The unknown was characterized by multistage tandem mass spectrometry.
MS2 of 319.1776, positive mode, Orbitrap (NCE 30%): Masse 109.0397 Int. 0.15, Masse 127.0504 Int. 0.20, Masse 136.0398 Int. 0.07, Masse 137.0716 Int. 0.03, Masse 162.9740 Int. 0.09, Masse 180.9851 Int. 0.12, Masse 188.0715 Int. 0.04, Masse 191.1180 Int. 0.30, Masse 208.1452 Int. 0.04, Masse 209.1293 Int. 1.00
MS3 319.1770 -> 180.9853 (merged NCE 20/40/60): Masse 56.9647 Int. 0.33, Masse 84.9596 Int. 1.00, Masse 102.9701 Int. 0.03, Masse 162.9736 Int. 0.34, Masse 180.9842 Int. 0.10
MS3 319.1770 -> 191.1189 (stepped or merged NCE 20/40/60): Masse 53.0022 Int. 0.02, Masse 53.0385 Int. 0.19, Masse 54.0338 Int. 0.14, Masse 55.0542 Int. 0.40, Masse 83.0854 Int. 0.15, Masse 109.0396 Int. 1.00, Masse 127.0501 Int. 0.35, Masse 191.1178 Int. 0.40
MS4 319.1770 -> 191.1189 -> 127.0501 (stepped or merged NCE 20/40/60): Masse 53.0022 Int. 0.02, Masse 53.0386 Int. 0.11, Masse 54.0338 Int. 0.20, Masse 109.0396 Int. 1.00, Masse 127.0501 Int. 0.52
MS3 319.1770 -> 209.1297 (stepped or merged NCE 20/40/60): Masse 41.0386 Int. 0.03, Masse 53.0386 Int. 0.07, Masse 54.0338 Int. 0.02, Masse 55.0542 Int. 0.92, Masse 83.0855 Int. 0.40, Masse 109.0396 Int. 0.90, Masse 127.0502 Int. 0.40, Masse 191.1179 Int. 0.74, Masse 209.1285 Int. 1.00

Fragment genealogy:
C16H23N4O3+ -(C5H8N2O2)-> C11H15N2O+
adduct	[M+H]+
formula	C16H22N4O3
smiles	Cc1cc(C(=O)NC2CCC(=O)NC2=O)nn1C1CCCCC1
